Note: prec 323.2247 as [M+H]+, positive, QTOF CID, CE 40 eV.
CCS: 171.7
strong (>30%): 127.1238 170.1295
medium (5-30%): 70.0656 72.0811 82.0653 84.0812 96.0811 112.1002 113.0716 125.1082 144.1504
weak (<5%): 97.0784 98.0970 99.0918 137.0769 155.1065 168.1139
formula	C17H27FN4O
smiles	Cc1cc(F)ccc1CCNC(=O)NCC1CN(C)CCN1C
name	3-[(1,4-dimethylpiperazin-2-yl)methyl]-1-[2-(4-fluoro-2-methylphenyl)ethyl]urea
